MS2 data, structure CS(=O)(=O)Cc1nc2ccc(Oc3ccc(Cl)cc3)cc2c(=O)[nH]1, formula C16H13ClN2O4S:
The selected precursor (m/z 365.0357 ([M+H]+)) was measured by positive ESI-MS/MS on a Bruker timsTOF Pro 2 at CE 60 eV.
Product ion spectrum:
# Dominant (above 30% of base peak)
147.0559 [C8H7N2O+], 163.0287, 175.0509 [C9H7N2O2+], 218.0371, 242.0355
# Intermediate (5-30%)
106.0287, 107.0370, 132.0434, 134.0248, 135.0319, 148.0420, 193.0528, 223.0888 [C14H11N2O+], 268.0369, 285.0449, 286.0488
